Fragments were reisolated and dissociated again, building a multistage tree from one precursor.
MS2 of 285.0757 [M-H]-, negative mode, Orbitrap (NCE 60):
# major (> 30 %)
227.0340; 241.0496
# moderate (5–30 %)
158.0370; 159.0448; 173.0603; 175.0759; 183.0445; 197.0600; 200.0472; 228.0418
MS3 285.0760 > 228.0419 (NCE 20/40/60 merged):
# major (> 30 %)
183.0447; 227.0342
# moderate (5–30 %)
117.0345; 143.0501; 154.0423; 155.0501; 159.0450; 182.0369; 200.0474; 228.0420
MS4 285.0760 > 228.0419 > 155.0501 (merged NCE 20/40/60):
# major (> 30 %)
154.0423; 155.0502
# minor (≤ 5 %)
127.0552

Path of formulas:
C16H13O5- -(C3H5O)-> C13H8O4-
formula	C16H14O5
np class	Shikimates and Phenylpropanoids > Flavonoids
smiles	COc1ccc(C2CC(=O)Oc3cc(O)cc(O)c32)cc1
name	(4R)-5,7-dihydroxy-4-(4-methoxyphenyl)-3,4-dihydro-2H-1-benzopyran-2-one
reported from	Persicaria perfoliata
